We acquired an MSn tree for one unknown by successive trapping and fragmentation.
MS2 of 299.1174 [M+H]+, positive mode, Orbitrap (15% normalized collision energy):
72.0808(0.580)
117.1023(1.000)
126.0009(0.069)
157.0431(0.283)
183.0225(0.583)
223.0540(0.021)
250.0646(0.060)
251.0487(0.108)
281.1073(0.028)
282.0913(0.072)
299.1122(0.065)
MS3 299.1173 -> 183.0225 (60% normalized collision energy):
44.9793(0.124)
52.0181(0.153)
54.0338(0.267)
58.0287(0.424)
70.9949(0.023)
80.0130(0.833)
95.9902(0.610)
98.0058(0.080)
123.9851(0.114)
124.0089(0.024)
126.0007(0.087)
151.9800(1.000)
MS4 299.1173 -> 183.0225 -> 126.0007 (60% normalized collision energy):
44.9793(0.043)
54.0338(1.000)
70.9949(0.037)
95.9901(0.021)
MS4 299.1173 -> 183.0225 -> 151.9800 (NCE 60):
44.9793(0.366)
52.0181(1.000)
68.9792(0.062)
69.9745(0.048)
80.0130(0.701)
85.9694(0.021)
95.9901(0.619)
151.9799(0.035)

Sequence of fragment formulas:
C12H19N4O3S+ -(C5H12N2O)-> C7H7N2O2S+ -(C2H3NO)-> C5H4NOS+
C12H19N4O3S+ -(C5H12N2O)-> C7H7N2O2S+ -(CH5N)-> C6H2NO2S+
1. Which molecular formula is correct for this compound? C12H18N4O3S
2. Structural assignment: CNC(=O)c1ccsc1NC(=O)NC(C(N)=O)C(C)C
